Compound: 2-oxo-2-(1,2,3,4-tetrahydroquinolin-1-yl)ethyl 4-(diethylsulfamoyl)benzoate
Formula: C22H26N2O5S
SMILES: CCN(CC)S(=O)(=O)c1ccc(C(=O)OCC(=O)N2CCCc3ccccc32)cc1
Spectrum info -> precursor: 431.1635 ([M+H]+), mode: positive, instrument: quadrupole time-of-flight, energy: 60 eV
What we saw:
INTENSE, above 30% of base peak	77.0385 [C6H5+], 92.0168 [C2H6NOS+], 105.0339 [C7H5O+], 120.0481 [C4H10NOS+], 176.1075 [C11H14NO+]
MODERATE, 5-30%	63.9851, 104.0257 [C7H4O+], 118.0654 [C8H8N+], 119.0729 [C8H9N+], 120.0811 [C8H10N+], 133.0890 [C9H11N+], 139.9930 [C6H4O2S+], 148.1123 [C10H14N+], 197.0511 [C9H11NO2S+], 240.0687 [C11H14NO3S+]
FAINT, below 5%	91.0544 [C7H7+]
CCS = 212.2
